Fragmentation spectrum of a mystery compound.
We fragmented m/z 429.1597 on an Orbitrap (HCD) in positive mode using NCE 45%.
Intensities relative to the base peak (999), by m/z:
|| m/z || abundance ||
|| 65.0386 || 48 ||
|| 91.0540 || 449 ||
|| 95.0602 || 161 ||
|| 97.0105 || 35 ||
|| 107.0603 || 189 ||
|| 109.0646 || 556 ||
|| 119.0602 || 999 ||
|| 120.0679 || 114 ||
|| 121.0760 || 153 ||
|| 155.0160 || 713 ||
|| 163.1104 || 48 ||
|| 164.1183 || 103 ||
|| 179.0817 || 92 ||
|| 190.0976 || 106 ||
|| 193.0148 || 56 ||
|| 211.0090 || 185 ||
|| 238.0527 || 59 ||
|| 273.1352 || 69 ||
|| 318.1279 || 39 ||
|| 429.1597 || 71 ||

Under [M+H]+, neutral M equals 429.1597 - 1.0073 = 428.1524 Da.
There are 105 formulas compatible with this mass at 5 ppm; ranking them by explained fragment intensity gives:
C12H26FN8O4PS +1.1 ppm, 100%
C21H24N4O4S +1.4 ppm, 100%
C18H25FN4O5S -1.3 ppm, 99%
C16H27F3N4O2S2 -0.8 ppm, 97%
Result: C21H24N4O4S (+1.4 ppm, RDBE 12). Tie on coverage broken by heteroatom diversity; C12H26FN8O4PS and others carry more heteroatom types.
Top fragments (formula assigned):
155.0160 C7H7O2S+, loss of C14H18N4O2
119.0602 C7H7N2+, loss of C14H18N2O4S
109.0646 C7H9O+, loss of C14H16N4O3S
107.0603 C6H7N2+, loss of C15H18N2O4S
91.0540 C7H7+, loss of C14H18N4O4S
Identified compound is 1-(4-METHYLBENZENESULFONYL)-5-[4-(PYRIDIN-2-YL)PIPERAZINE-1-CARBONYL]PYRROLIDIN-2-ONE; C21H24N4O4S; O=S(=O)(c1ccc(C)cc1)N1C(=O)CCC1C(=O)N1CCN(c2ccccn2)CC1
